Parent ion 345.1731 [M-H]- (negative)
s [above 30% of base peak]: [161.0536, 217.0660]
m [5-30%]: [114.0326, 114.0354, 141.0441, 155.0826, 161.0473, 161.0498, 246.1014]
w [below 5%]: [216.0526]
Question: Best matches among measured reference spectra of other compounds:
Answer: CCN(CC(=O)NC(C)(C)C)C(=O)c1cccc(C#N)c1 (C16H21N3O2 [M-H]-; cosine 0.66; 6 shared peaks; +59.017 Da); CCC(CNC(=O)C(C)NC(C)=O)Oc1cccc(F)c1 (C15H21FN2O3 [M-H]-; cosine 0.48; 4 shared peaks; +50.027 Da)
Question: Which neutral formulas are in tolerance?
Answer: C18H23FN4O2 (-0.4 ppm), C10H25ClF2N8O (-1.2 ppm), C19H27N2O2P (-1.8 ppm), C21H22N4O (+2.9 ppm), C13H26N6O3S (+4.8 ppm); 43 CHNOPSFCl formulas within 10 ppm
Question: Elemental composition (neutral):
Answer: C18H23FN4O2
Question: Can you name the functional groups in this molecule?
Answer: amide, benzene ring, pyrazole, aryl fluoride
Question: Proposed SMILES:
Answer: CCN(CC(=O)NC(C)(C)C)C(=O)c1ccc(-n2cccn2)c(F)c1
Question: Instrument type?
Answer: Bruker timsTOF Pro 2
Question: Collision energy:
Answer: 40 eV
Question: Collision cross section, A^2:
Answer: 186.3
